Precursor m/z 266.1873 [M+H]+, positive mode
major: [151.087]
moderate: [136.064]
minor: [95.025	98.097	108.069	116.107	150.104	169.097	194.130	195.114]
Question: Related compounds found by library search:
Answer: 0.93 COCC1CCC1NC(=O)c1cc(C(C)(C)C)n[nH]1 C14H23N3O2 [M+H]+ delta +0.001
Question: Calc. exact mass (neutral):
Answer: 265.1790
Question: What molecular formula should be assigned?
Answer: C14H23N3O2
Question: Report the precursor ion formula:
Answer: C14H24N3O2+
Question: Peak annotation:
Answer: 151.087 C8H11N2O+, 136.064 C7H8N2O+, 108.069 C6H8N2+
Question: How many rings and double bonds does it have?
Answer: 5
Question: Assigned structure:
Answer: CC1(C)CN(C(=O)c2cc(C(C)(C)C)n[nH]2)CCO1
Question: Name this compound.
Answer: 4-(3-tert-butyl-1H-pyrazole-5-carbonyl)-2,2-dimethylmorpholine
Question: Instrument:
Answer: Bruker timsTOF Pro 2
Question: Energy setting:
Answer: 40 eV
Question: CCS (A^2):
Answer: 165.8
